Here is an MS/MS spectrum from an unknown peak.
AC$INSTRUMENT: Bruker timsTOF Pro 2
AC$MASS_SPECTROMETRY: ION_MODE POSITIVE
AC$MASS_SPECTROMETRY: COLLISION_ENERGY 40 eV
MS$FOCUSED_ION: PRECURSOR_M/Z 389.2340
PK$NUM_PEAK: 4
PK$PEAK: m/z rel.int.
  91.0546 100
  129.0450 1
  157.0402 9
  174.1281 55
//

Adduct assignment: [M+H]+
State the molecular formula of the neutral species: C24H28N4O
Give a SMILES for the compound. c12cccc(C(=O)N(CCC)C3CCN(Cc4ccccc4)CC3)c1nccn2
